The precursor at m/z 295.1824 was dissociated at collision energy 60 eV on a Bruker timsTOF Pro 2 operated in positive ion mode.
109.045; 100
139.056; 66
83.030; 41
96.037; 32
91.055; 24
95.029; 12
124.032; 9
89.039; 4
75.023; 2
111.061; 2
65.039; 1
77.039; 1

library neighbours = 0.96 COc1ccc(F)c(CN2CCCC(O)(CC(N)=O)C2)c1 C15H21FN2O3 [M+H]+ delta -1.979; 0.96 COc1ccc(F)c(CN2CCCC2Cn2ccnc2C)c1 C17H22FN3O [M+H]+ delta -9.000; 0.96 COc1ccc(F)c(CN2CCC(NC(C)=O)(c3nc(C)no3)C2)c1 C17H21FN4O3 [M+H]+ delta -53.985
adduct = [M+H]+
candidate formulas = C18H27ClO (+0.3 ppm), C17H27O2P (+0.9 ppm), C16H23FN2O2 (+2.6 ppm), C11H26N4O3S (+8.7 ppm), C13H27FN2O2S (-8.9 ppm); 14 CHNOPSFCl formulas within 10 ppm
formula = C16H23FN2O2
fragments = 139.056 C8H8FO+, 109.045 C7H6F+, 83.030 C5H4F+
smiles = COc1cc(F)cc(CNC(=O)NC2CCCC(C)C2)c1
